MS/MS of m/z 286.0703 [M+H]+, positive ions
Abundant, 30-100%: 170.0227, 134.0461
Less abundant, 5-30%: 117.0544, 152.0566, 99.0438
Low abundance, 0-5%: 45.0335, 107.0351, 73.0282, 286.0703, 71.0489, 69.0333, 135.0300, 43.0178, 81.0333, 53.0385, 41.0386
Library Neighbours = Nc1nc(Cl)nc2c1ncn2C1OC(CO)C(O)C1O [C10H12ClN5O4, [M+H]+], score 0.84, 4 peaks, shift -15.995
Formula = C10H12ClN5O3
Rdbe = 7
Class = Purine nucleosides / Purine 2-deoxyribonucleosides
Groups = alcohol; imidazole; pyrimidine; aryl chloride
Smiles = Nc1nc(Cl)nc2c1ncn2C1CC(O)C(CO)O1
Name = Cladribine
Instrument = Orbitrap ID-X
Collision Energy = stepped or merged NCE 20/30/60
